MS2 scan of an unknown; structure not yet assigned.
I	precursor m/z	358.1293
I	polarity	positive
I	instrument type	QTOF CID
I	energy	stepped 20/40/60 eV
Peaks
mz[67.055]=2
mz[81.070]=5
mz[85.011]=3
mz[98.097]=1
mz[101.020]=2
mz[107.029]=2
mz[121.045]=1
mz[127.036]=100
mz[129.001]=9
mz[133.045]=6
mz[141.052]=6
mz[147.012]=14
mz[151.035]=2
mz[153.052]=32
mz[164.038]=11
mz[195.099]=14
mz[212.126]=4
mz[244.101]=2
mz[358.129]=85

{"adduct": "[M+H]+", "neutral_mass": "357.1210", "precursor_ion": "C17H22F2NO3S+", "fragments": "195.099 C12H13F2+, 164.038 C5H10NO3S+, 153.052 C9H7F2+, 147.012 C5H7O3S+, 127.036 C7H5F2+", "formula": "C17H21F2NO3S", "rdbe": "7", "groups": "amide, benzene ring, aryl fluoride", "smiles": "O=C(NCC1(c2c(F)cccc2F)CCCC1)C1CCS(=O)(=O)C1"}
